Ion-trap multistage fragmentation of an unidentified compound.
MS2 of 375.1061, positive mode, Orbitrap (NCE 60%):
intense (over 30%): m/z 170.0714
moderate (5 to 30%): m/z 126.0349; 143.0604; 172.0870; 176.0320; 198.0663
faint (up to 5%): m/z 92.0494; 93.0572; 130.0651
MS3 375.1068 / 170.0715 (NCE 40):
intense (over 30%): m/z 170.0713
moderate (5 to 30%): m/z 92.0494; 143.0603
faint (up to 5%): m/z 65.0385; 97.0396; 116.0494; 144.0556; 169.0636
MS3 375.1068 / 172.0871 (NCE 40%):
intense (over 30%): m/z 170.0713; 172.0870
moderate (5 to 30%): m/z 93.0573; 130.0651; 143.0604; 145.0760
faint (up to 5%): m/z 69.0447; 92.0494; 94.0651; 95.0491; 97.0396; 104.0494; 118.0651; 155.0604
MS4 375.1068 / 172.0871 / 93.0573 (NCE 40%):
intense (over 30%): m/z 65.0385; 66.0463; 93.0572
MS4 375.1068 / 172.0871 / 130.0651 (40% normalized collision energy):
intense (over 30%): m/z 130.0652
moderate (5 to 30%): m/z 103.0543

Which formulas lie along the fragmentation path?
C18H14F3N4O2+, minus C8H6F3NO2 gives C10H8N3+
C18H14F3N4O2+, minus C8H4F3NO2 gives C10H10N3+, minus C4H3N2 gives C6H7N+
C18H14F3N4O2+, minus C8H4F3NO2 gives C10H10N3+, minus CH2N2 gives C9H8N+
{"adduct": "[M+H]+", "formula": "C18H13F3N4O2", "smiles": "O=C(Nc1ccc(OC(F)F)cc1F)c1cccc(Nc2ncccn2)c1"}
